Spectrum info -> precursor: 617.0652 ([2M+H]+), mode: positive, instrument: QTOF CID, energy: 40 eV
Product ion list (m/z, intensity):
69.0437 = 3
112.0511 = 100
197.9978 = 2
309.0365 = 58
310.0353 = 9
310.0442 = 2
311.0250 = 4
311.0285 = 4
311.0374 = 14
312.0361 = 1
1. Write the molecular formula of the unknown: C10H8ClF3N4O2
2. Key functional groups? pyridine, trifluoromethyl, aryl chloride
3. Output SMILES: Cn1nc(Cn2cc(C(F)(F)F)cc(Cl)c2=O)[nH]c1=O
